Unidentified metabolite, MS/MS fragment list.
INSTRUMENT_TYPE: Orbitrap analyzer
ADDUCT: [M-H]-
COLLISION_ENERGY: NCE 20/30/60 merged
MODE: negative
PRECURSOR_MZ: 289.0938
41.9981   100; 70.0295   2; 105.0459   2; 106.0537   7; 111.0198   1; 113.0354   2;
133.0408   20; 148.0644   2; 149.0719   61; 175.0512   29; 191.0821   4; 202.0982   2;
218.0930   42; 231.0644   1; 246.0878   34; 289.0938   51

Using [M-H]-, the arithmetic 289.0938 + 1.0073 gives 290.1011 Da for M.
Of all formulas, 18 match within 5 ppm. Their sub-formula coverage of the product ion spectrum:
C11H16F2N4OS -0.7 ppm, 75%
C8H15ClN8O2 +1.5 ppm, 99%
C13H14N4O4 -1.5 ppm, 100%
Tie-break: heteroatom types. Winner C13H14N4O4 (-1.5 ppm, RDBE 9); runner-up C8H15ClN8O2 needs more element kinds.
Explained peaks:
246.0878 C12H12N3O3-, loss of isocyanic acid (CHNO)
218.0930 C11H12N3O2-, loss of C2HNO2
191.0821 C10H11N2O2-, loss of C3H2N2O2
175.0512 C9H7N2O2-, loss of C4H6N2O2
149.0719 C8H9N2O-, loss of C5H4N2O3
133.0408 C7H5N2O-, loss of C6H8N2O3
106.0537 C6H6N2-, loss of C7H7N2O4
41.9981 CNO-, loss of C12H13N3O3; cyanate
Explained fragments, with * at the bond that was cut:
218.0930 *CN(*)CC(=O)Nc1ccc(NC(C)=O)cc1
191.0821 *CC(=O)Nc1ccc(NC(C)=O)cc1
175.0512 *C(=O)Nc1ccc(NC(C)=O)cc1
149.0719 *Nc1ccc(NC(C)=O)cc1
This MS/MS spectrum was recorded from CC(=O)Nc1ccc(NC(=O)CN2CC(=O)NC2=O)cc1, which has the formula C13H14N4O4.
